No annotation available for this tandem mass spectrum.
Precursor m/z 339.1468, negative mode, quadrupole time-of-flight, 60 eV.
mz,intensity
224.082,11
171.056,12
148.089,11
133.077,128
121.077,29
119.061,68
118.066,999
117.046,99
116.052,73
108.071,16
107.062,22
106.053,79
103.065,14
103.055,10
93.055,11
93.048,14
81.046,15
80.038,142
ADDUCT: [M-H]-
FORMULA: C18H20N4O3
SMILES: O=C(O)c1cn[nH]c1C1CCCCN1C(=O)c1ccnc(C2CC2)c1
